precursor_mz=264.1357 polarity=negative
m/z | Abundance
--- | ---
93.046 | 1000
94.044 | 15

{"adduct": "[M-H]-", "formula": "C13H19N3O3", "fragments": "93.046 C5H5N2-", "groups": "carboxylic acid, amide", "smiles": "CCC(CC)(CNC(=O)c1cnnc(C)c1)C(=O)O", "instrument": "Bruker timsTOF Pro 2", "collision_energy": "60 eV", "ccs": "164.2"}
